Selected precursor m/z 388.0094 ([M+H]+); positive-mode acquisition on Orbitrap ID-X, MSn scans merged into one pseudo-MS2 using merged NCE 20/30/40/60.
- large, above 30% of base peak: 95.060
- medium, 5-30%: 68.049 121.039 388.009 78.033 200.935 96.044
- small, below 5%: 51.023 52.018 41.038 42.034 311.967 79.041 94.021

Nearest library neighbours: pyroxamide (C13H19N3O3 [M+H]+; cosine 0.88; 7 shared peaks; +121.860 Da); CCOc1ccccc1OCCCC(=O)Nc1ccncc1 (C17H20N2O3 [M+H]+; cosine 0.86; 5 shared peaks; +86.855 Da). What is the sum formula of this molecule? C17H11BrFN3O2. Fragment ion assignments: 121.039 C6H5N2O+, 95.060 C5H7N2+, 68.049 C4H6N+. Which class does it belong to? Carbonyl compounds. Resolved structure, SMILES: O=C(Nc1cccnc1)c1cc(C(=O)c2c(F)cccc2Br)c[nH]1. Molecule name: ERK5-IN-2.
